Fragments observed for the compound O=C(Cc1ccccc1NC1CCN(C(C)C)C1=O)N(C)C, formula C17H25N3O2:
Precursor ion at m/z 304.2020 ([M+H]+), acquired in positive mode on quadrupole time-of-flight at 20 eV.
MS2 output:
S [>30%]: 259.145
M [5-30%]: 160.076	217.098	304.203
W [<5%]: 72.081
Collision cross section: 172.2
